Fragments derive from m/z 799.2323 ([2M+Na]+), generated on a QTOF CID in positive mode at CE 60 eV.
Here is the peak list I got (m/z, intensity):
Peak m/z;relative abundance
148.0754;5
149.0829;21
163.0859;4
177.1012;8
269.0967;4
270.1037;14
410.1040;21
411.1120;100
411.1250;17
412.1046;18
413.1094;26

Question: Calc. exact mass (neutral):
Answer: 388.1224
Question: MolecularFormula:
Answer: C17H25ClN2O4S
Question: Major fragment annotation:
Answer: 148.0754 C9H10NO+
Question: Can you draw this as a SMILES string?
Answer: CCS(=O)(=O)N1CCC(NC(=O)C(C)Oc2ccc(Cl)cc2C)CC1
Question: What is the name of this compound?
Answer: 2-(4-chloro-2-methylphenoxy)-N-[1-(ethanesulfonyl)piperidin-4-yl]propanamide
